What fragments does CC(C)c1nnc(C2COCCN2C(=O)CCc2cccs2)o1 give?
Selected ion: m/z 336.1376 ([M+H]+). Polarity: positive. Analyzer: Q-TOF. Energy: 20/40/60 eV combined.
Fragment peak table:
86.060  100% [C4H8NO+], 97.011  33% [C5H5S+], 113.071  47% [C5H9N2O+], 198.124  42% [C9H16N3O2+],
224.074  3% [C11H14NO2S+], 336.138  7% [C16H22N3O3S+]
